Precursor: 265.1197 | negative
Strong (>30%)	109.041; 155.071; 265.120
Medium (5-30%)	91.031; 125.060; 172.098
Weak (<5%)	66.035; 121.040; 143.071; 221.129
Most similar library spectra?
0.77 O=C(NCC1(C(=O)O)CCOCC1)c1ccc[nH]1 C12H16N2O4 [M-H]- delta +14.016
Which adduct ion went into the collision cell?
[M-H]-
Monoisotopic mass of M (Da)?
266.1267
Formulas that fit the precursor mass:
C13H18N2O4 (+1.2 ppm), C11H20F2N2OS (+2.0 ppm), C8H19ClN6O2 (+4.4 ppm), C13H21ClF2O (+7.8 ppm); 16 CHNOPSFCl formulas within 10 ppm
Q: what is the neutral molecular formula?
C13H18N2O4
Peak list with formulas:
221.129 C12H17N2O2-, 172.098 C8H14NO3-, 155.071 C8H11O3-, 143.071 C7H11O3-, 125.060 C7H9O2-, 109.041 C5H5N2O-, 91.031 C5H3N2-
Detected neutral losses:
CO2 (carbon dioxide) to 221.129
Structure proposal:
O=C(NCC(C(=O)O)C1CCOCC1)c1ccc[nH]1
Name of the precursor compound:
2-(oxan-4-yl)-3-[(1H-pyrrol-2-yl)formamido]propanoic acid
Which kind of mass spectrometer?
Bruker timsTOF Pro 2
CE:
20/40/60 eV combined
CCS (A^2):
160.2
